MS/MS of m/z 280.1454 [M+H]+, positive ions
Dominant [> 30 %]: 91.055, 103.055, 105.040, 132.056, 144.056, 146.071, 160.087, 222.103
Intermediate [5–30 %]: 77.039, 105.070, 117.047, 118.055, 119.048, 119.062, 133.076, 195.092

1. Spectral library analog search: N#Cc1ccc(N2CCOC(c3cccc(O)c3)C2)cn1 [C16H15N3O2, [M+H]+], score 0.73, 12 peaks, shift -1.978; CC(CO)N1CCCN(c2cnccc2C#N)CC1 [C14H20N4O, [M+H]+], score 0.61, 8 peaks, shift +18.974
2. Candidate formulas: C15H22NO2P (-2.5 ppm), C16H22ClNO (-3.1 ppm), C17H17N3O (+3.4 ppm), C9H21N5O3S (+5.8 ppm); 15 CHNOPSFCl formulas within 10 ppm
3. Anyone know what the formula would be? C17H17N3O
4. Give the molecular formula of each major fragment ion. 222.103 C14H12N3+; 160.087 C9H10N3+; 146.071 C8H8N3+; 144.056 C8H6N3+; 132.056 C7H6N3+; 119.048 C8H7O+; 103.055 C8H7+; 91.055 C7H7+
5. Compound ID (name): 5-(5-methyl-2-phenylmorpholin-4-yl)pyridine-2-carbonitrile
6. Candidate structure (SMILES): CC1COC(c2ccccc2)CN1c1ccc(C#N)nc1
7. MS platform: Bruker timsTOF Pro 2
8. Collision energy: 40 eV
9. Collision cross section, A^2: 164.5
